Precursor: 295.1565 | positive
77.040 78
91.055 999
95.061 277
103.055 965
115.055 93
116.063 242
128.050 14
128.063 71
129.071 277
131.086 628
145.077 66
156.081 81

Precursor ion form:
[M+H]+
Which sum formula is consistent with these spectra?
C17H18N4O
Fragmentation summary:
131.086 C10H11+, 129.071 C10H9+, 103.055 C8H7+, 95.061 C5H7N2+, 91.055 C7H7+
Sum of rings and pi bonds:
11
Substructures:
benzene ring; pyrazole
Structure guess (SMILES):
Cc1ccn(Cc2nc(C3(c4ccccc4)CCC3)no2)n1
Best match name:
5-[(3-methyl-1H-pyrazol-1-yl)methyl]-3-(1-phenylcyclobutyl)-1,2,4-oxadiazole
Which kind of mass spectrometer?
Bruker timsTOF Pro 2
Collision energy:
40 eV
